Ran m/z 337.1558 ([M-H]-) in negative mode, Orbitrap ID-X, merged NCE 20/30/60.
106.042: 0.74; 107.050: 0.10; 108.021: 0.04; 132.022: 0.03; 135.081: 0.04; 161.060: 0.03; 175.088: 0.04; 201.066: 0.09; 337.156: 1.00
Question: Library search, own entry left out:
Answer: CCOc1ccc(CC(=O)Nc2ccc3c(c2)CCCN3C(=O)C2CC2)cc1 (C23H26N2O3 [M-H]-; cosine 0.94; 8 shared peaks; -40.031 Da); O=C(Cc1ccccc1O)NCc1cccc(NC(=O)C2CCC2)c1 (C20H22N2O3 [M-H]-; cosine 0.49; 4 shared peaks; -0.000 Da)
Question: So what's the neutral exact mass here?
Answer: 338.1630
Question: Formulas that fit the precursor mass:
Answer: C20H22N2O3 (+0.1 ppm), C16H26F3O2P (+2.4 ppm), C14H23N6O2P (+3.2 ppm), C15H22F4N2O2 (+3.9 ppm), C15H31ClN2S2 (+4.0 ppm); 22 CHNOPSFCl formulas within 5 ppm
Question: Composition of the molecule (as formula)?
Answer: C20H22N2O3
Question: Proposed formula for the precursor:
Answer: C20H21N2O3-
Question: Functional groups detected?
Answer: amide, lactam, benzene ring
Question: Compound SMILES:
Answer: CCOc1ccc(CC(=O)Nc2cccc(N3CCCC3=O)c2)cc1
Question: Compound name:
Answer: 2-(4-ethoxyphenyl)-N-[3-(2-oxopyrrolidin-1-yl)phenyl]acetamide
